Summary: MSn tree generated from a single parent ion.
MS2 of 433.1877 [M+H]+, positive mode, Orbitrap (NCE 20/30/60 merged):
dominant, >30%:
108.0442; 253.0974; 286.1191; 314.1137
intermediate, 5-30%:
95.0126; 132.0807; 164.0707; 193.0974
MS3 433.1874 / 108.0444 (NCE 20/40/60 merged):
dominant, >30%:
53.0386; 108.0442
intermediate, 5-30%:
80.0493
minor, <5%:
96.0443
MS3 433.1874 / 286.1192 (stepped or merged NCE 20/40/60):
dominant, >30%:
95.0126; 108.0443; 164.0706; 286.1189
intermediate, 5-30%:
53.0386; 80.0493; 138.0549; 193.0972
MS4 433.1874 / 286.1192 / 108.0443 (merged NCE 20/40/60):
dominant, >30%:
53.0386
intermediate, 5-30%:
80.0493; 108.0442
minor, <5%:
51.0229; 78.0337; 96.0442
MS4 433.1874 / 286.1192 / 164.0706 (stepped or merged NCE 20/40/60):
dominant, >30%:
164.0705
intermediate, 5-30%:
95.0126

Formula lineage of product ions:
C24H25N4O4+, minus C18H19N3O3 gives C6H6NO+
C24H25N4O4+, minus C9H9NO gives C15H16N3O3+, minus C9H10N2O2 gives C6H6NO+
C24H25N4O4+, minus C9H9NO gives C15H16N3O3+, minus C6H6N2O gives C9H10NO2+
{"formula": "C24H24N4O4", "smiles": "O=C(c1ccco1)N1CCN(C(=O)c2cccn2CC(=O)N2CCc3ccccc32)CC1"}
